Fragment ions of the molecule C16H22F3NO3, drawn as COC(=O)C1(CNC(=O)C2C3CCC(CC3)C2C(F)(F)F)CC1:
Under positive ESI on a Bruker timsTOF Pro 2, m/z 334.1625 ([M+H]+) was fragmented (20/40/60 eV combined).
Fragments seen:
MZ <- c(98.060, 115.036, 135.042, 137.076, 157.083, 177.089, 302.137, 334.163)
y <- c(8, 26, 70, 5, 7, 53, 100, 21)
CCS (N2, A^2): 173.3
